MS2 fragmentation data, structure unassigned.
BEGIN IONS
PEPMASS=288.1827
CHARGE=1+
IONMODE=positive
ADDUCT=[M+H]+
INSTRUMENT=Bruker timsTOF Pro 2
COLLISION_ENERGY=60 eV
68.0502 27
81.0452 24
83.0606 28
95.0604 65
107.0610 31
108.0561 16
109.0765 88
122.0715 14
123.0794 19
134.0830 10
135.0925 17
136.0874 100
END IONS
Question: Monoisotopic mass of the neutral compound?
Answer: 287.1746
Question: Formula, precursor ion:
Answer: C15H22N5O+
Question: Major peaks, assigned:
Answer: 136.0874 C7H10N3+, 109.0765 C6H9N2+, 95.0604 C5H7N2+
Question: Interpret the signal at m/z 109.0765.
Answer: C6H9N2+
Question: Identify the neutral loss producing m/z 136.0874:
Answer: C8H12N2O
Question: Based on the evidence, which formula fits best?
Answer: C15H21N5O
Question: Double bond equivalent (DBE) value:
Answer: 8
Question: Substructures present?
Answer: tertiary amine; imidazole
Question: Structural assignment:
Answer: Cn1ccnc1C1OCCC1CN1CCn2ccnc2C1
